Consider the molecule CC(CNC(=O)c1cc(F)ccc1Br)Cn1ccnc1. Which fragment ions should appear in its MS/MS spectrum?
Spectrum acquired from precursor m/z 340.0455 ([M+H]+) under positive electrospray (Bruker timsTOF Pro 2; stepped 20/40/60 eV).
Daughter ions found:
strong (>30%): 200.9360 272.0088
medium (5-30%): 172.9402 340.0463
weak (<5%): 94.0220 229.9620
